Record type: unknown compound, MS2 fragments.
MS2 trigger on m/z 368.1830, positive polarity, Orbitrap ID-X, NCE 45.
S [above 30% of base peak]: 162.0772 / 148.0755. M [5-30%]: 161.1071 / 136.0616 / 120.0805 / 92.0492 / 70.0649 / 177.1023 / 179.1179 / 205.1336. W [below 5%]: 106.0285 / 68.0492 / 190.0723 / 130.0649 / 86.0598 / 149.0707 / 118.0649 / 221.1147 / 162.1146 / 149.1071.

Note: [M+H]+ assumed; M = 368.1830 - 1.0073 = 367.1757 Da.
5 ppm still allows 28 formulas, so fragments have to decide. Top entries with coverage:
C18H21N7O2 +0.1 ppm, 100%
C15H22FN7O3 -3.0 ppm, 100%
C16H26N5O3P -4.4 ppm, 99%
C17H26ClN5O2 -4.8 ppm, 99%
Fragment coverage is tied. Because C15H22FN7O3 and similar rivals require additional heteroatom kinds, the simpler C18H21N7O2 is chosen (+0.1 ppm; RDBE 12).
The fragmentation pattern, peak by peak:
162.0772 C7H8N5+, loss of C11H14N2O2
161.1071 C10H13N2+, loss of C8H9N5O2
148.0755 C9H10NO+, loss of C9H12N6O
136.0616 C5H6N5+, loss of C13H16N2O2; protonated adenine
120.0805 C8H10N+, loss of C10H12N6O2
92.0492 C6H6N+, loss of C12H16N6O2
70.0649 C4H8N+, loss of C14H14N6O2
Substructures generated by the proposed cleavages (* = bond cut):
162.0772 *C(C)n1cnc2c(N)ncnc21
148.0755 *C1CCOC1c1cccnc1
136.0616 *n1cnc2c(N)ncnc21
92.0492 *C(*)c1cccnc1
ID: CC(C(=O)N(C)C1CCOC1c1cccnc1)n1cnc2c(N)ncnc21  FORMULA: C18H21N7O2
